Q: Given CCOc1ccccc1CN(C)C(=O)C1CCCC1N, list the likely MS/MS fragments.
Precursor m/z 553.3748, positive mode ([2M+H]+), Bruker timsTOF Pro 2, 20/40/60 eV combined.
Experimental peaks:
#Peak m/z,rel_int
77.041,2
135.081,25
166.125,7
277.193,100
Collision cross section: 231.3
